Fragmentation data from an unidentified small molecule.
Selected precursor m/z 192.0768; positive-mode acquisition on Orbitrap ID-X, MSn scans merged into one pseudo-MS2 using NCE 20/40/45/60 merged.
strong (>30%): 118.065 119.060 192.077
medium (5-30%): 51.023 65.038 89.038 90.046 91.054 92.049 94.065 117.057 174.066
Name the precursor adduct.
[M+H]+
Identify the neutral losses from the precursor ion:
H2O (water) to 174.066
Molecular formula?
C9H9N3O2
Structure, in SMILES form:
Cn1cccc1-c1cc(C(=O)O)[nH]n1
Proposed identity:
3-(1-methyl-1H-pyrrol-2-yl)-1H-pyrazole-5-carboxylic acid
